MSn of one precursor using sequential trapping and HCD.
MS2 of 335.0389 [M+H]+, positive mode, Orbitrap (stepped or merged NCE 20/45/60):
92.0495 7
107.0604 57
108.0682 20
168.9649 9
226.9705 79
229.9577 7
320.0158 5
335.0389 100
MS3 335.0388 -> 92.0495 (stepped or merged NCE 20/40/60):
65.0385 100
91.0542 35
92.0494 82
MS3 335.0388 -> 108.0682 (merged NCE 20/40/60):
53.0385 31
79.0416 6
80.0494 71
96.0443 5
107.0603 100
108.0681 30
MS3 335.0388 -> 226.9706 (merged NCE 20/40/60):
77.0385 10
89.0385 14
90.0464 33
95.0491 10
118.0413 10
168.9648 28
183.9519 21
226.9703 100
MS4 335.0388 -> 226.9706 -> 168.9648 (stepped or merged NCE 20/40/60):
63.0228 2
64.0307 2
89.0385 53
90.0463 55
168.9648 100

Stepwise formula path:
C15H16BrN2O2+ -(C9H10BrNO2)-> C6H6N+
C15H16BrN2O2+ -(C9H8BrO2)-> C6H8N2+
C15H16BrN2O2+ -(C6H8N2)-> C9H8BrO2+ -(C2H2O2)-> C7H6Br+
Molecular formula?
C15H15BrN2O2
Proposed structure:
COc1c(C)cc(Br)cc1C(=O)NCc1cccnc1
